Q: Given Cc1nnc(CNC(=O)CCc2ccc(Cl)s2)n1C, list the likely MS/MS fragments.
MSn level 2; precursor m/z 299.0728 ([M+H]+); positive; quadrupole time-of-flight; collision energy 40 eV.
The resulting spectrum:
98.0717:80 109.0110:3 110.0717:100 125.0822:12 127.0984:50 130.9722:21 137.0060:8 138.0667:2
Collision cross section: 157.5
